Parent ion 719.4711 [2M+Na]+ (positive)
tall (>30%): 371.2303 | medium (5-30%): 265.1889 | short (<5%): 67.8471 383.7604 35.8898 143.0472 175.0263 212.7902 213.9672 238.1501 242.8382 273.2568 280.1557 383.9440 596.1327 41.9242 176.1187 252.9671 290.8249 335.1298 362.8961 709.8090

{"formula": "C20H32N2O3", "fragments": "371.2303 C20H32N2NaO3+; 265.1889 C13H26N2NaO2+", "groups": "amide; phenol; alcohol; tertiary amine; benzene ring", "smiles": "CCC(C)(C)NC(=O)CN(Cc1cccc(O)c1)C1CCC(O)CC1", "name": "2-[(4-hydroxycyclohexyl)[(3-hydroxyphenyl)methyl]amino]-N-(2-methylbutan-2-yl)acetamide", "instrument": "Bruker timsTOF Pro 2", "collision_energy": "60 eV", "ccs": "266.9"}
